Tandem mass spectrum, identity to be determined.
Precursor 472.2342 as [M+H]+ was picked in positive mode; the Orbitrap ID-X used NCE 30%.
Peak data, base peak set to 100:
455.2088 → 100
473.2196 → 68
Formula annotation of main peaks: 455.2088 C27H27N4O3+
m/z 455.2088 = C27H27N4O3+
Based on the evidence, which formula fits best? C27H29N5O3
Name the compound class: Diphenylethers
Which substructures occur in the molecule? amide; benzene ring; piperidine; pyrazole
Title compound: Zanubrutinib
Inferred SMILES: C=CC(=O)N1CCC(C2CCNc3c(C(N)=O)c(-c4ccc(Oc5ccccc5)cc4)nn32)CC1
